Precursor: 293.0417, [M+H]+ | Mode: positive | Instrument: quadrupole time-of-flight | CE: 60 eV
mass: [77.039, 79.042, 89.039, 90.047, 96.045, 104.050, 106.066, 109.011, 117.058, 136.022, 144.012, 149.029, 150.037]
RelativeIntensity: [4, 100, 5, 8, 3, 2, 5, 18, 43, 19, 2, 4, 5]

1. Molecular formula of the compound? C13H12N2O2S2
2. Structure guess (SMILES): O=S(=O)(c1cccnc1)N1CCSc2ccccc21
